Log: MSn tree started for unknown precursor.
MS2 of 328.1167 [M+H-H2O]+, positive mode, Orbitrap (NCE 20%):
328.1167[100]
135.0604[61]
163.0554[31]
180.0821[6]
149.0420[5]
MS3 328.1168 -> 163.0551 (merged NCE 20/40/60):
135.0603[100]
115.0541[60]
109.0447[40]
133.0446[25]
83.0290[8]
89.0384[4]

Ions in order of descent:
C19H19FNOS+ -(C9H11NS)-> C10H8FO+
FORMULA	C19H20FNO2S
SMILES	O=C(NCC1(O)CCCc2sccc21)C1(c2ccc(F)cc2)CC1
